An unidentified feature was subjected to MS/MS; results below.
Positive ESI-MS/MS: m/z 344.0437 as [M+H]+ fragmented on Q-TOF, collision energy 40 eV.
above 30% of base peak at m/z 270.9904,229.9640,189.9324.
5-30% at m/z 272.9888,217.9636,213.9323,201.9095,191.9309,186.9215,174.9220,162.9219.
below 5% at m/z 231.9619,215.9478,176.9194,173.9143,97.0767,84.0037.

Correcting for [M+H]+, the parent compound comes out at 344.0437 - 1.0073 = 343.0364 Da.
The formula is C13H18BrN3OS (+3.0 ppm, RDBE 6).
Product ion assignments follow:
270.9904 C10H12BrN2S+, loss of C3H7NO
229.9640 C8H9BrNS+, loss of C5H10N2O
217.9636 C7H9BrNS+, loss of C6H10N2O
213.9323 C7H5BrNS+, loss of C6H14N2O
189.9324 C5H5BrNS+, loss of C8H14N2O
186.9215 C6H4BrS+, loss of C7H15N3O
174.9220 C5H4BrS+, loss of C8H15N3O
162.9219 C4H4BrS+, loss of C9H15N3O
Likely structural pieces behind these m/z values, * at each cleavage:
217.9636 *C(c1cc(Br)cs1)N(C)C
174.9220 *C(*)c1cc(Br)cs1
162.9219 *c1cc(Br)cs1
Assigned: 2-(4-bromothiophen-2-yl)-N-(1-cyanobutan-2-yl)-2-(dimethylamino)acetamide / C13H18BrN3OS / CCC(CC#N)NC(=O)C(c1cc(Br)cs1)N(C)C
